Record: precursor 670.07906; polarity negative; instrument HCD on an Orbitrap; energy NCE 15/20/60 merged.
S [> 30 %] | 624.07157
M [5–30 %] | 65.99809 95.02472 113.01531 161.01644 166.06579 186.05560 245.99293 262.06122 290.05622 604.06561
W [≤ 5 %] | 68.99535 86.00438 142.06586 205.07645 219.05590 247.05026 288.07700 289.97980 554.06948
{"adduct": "[M+HCOO]-", "formula": "C26H17ClF9N3O3", "smiles": "FC(F)(F)c1cc(Cl)cc(C2(C(F)(F)F)CC(c3ccc(C(=O)NCC(=O)NCC(F)(F)F)c4ccccc34)=NO2)c1", "name": "Afoxolaner"}
